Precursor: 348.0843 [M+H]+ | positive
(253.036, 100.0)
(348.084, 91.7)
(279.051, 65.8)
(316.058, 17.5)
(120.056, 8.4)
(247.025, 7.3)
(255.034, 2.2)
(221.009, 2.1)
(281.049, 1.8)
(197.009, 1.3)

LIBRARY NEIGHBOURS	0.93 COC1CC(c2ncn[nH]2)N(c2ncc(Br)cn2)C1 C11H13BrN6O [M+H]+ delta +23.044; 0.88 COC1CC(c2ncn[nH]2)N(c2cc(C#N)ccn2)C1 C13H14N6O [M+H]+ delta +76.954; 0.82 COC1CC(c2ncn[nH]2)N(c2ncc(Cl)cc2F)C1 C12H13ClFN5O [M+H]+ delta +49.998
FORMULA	C13H13ClF3N5O
PRECURSOR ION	C13H14ClF3N5O+
FRAGMENTS	316.058 C12H10ClF3N5+, 279.051 C11H11ClF3N2O+, 253.036 C9H9ClF3N2O+, 247.025 C10H7ClF3N2+
NEUTRAL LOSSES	CH4O (methanol) to 316.058
SMILES	COC1CC(c2ncn[nH]2)N(c2ncc(C(F)(F)F)cc2Cl)C1
INSTRUMENT	Bruker timsTOF Pro 2
COLLISION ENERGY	20 eV
CCS	171.0
